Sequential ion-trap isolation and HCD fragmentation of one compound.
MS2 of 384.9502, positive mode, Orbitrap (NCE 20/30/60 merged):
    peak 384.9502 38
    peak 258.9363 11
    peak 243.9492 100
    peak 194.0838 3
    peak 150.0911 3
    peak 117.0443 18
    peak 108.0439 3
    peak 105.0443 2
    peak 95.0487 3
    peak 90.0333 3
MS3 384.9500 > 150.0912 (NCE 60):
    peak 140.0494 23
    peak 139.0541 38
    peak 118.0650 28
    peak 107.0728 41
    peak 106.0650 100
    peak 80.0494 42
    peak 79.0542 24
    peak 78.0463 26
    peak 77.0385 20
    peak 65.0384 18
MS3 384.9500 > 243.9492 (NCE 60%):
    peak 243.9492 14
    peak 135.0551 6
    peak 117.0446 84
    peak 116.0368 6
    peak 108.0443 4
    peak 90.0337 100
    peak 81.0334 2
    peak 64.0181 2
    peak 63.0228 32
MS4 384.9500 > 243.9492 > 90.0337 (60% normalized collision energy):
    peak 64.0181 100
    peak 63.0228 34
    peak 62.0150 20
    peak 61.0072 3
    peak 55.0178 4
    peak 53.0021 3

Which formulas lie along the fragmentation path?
C13H10IN2O2S+ -(C6H5O2S)-> C7H5IN2+
Precursor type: [M+H]+
Neutral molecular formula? C13H9IN2O2S
Structural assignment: O=S(=O)(c1ccccc1)n1c(I)cc2cccnc21
